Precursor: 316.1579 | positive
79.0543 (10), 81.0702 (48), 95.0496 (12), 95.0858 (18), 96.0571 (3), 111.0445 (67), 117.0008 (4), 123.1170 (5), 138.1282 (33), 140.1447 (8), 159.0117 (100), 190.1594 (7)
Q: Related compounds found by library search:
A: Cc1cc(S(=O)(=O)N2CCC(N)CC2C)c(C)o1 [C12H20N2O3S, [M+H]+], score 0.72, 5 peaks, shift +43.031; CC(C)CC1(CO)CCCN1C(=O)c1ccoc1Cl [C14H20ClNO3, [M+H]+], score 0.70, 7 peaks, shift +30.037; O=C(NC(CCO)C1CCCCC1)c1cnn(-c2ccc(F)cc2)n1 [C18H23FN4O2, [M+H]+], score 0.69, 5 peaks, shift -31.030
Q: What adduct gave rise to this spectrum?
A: [M+H]+
Q: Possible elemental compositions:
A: C13H19F2N5O2 (-0.2 ppm), C15H25NO4S (+0.6 ppm), C13H28ClFNO2P (-7.6 ppm); 32 CHNOPSFCl formulas within 10 ppm
Q: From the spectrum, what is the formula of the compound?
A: C15H25NO4S
Q: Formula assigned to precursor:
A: C15H26NO4S+
Q: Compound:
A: N-{[1-(2-hydroxyethyl)cyclohexyl]methyl}-2,5-dimethylfuran-3-sulfonamide
Q: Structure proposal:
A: Cc1cc(S(=O)(=O)NCC2(CCO)CCCCC2)c(C)o1
Q: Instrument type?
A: Bruker timsTOF Pro 2
Q: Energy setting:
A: 40 eV
Q: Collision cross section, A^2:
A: 172.1
